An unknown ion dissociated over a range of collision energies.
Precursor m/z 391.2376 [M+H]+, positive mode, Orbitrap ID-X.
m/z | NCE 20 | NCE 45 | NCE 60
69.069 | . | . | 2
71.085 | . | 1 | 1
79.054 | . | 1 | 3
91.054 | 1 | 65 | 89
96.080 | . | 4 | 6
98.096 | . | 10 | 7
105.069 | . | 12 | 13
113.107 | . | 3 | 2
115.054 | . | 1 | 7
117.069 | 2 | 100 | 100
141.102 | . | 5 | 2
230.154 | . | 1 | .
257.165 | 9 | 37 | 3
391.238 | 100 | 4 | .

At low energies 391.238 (C25H31N2O2+) dominates the spectrum; 117.069 (C9H9+) does so at high energies.
FRAGMENTS	257.165 C16H21N2O+; 117.069 C9H9+; 105.069 C8H9+; 98.096 C6H12N+; 91.054 C7H7+
FORMULA	C25H30N2O2
SMILES	CCC(CC)(C1=NC(Cc2ccccc2)CO1)C1=NC(Cc2ccccc2)CO1
